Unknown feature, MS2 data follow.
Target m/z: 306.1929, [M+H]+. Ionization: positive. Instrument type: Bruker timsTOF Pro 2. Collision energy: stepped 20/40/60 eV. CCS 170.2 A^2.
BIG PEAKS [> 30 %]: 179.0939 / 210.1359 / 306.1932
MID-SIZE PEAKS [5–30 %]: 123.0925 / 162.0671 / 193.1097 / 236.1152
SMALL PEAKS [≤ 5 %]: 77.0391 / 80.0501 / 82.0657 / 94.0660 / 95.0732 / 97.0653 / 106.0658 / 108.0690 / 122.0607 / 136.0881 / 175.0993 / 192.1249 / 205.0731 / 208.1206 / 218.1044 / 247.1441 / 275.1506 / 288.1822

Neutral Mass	305.1852
Precursor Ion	C15H24N5O2+
Fragments	275.1506 C14H19N4O2+, 236.1152 C10H14N5O2+, 210.1359 C9H16N5O+, 193.1097 C9H13N4O+, 179.0939 C8H11N4O+, 162.0671 C8H8N3O+, 136.0881 C7H10N3+, 94.0660 C6H8N+
Neutral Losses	CH5N (methylamine) to 275.1506
Formula	C15H23N5O2
Rdbe	7
Groups	amide, piperidine
Smiles	CNC(=O)c1nc(C2CCN(C(=O)CC3CC3C)CC2)n[nH]1
